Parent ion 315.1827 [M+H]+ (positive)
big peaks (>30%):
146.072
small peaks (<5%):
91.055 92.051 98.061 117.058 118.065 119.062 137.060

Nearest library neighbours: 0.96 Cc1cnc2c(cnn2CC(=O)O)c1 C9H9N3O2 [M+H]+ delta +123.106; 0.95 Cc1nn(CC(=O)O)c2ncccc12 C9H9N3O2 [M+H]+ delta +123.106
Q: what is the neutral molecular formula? C17H22N4O2
Exercise: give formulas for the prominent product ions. 146.072 C8H8N3+
Output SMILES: Cc1cnc2c(cnn2CC(=O)N2CCOCC2CC2CC2)c1
Q: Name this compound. 1-[3-(cyclopropylmethyl)morpholin-4-yl]-2-{5-methyl-1H-pyrazolo[3,4-b]pyridin-1-yl}ethan-1-one
Instrument: Bruker timsTOF Pro 2
Energy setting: 40 eV
CCS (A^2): 174.8
